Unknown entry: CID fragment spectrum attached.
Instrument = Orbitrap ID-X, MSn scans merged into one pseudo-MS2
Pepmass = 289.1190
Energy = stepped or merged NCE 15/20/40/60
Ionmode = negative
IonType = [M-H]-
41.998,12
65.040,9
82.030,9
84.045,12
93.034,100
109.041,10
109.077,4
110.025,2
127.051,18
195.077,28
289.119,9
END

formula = C15H18N2O4
smiles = O=C1CCC(NC(=O)CCCOc2ccccc2)C(=O)N1
